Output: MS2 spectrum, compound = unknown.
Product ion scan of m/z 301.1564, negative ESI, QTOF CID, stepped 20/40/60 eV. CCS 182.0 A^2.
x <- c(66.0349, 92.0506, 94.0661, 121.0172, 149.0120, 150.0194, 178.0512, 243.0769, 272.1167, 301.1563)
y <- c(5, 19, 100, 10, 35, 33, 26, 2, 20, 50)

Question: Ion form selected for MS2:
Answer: [M-H]-
Question: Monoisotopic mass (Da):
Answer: 302.1630
Question: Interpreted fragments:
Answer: 272.1167 C15H16N2O3-, 178.0512 C9H8NO3-, 94.0661 C6H8N-, 92.0506 C6H6N-, 66.0349 C4H4N-
Question: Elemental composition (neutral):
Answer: C17H22N2O3
Question: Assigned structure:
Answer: CCOc1ccc(NC(=O)C2(C#N)CCCC2)cc1OCC
